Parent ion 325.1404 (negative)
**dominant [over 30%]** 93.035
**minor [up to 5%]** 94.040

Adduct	[M+HCOO]-
Neutral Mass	280.1423
Candidate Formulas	C14H20N2O4 (-0.4 ppm), C9H21ClN6O2 (+2.7 ppm), C12H25O5P (-6.3 ppm); 19 CHNOPSFCl formulas within 10 ppm
Formula	C14H20N2O4
Fragments	93.035 C6H5O-
Smiles	O=C(NCCOc1ccccc1)N1CCOC(CO)C1
Instrument	Bruker timsTOF Pro 2
Collision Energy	60 eV
Ccs	177.8
